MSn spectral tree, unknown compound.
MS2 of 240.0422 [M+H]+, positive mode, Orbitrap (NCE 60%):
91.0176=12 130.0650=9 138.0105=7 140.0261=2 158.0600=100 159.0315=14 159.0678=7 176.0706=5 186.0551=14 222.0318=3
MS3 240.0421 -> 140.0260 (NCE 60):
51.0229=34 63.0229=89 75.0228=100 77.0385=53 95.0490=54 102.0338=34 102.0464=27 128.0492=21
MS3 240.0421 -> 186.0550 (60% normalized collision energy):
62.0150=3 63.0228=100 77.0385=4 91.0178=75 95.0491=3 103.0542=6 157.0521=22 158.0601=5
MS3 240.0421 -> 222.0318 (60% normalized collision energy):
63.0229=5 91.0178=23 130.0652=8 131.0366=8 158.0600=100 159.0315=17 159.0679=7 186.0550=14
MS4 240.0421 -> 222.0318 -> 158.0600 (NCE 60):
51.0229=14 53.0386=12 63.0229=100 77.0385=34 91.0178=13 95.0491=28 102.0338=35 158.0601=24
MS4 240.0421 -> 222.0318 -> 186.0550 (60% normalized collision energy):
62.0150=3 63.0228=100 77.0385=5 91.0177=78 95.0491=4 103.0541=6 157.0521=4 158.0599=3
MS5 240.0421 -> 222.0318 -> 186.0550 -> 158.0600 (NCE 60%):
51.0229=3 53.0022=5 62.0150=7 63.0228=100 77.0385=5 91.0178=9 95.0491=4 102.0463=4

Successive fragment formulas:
C11H11ClNO3+ -(C4H4O3)-> C7H7ClN+
C11H11ClNO3+ -(ClH3O)-> C11H8NO2+
C11H11ClNO3+ -(H2O)-> C11H9ClNO2+ -(CHClO)-> C10H8NO+
C11H11ClNO3+ -(H2O)-> C11H9ClNO2+ -(ClH)-> C11H8NO2+ -(CO)-> C10H8NO+
formula: C11H10ClNO3
name: 4-chloro-3-(2-oxopyrrolidin-1-yl)benzoic Acid
smiles: O=C(O)c1ccc(Cl)c(N2CCCC2=O)c1
